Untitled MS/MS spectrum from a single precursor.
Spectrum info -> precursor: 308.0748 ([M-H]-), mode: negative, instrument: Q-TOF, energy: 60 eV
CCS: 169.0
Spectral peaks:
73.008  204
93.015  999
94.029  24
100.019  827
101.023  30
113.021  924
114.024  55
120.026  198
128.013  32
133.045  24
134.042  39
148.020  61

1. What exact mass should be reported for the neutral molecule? 309.0813
2. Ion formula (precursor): C15H12F2NO4-
3. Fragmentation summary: 113.021 C6H3F2-; 100.019 C7H2N-; 93.015 C6H2F-
4. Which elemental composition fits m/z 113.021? C6H3F2-
5. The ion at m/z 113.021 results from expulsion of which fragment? C9H9NO4
6. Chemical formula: C15H13F2NO4
7. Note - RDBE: 9
8. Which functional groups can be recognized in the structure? carboxylic acid, amide, benzene ring, furan, aryl fluoride
9. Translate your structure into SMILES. O=C(O)CCN(Cc1cccc(F)c1F)C(=O)c1ccoc1
